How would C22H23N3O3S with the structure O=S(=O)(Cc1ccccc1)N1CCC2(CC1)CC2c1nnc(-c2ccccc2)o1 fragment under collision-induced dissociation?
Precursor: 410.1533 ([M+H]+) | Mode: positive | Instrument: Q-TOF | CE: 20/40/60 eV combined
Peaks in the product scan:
TALL (> 30 %): 91.0550 [C7H7+]; 346.1927
MEDIUM (5–30 %): 227.1186 [C14H15N2O+]; 284.0861 [C15H14N3OS+]; 410.1545 [C22H24N3O3S+]
CCS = 194.9
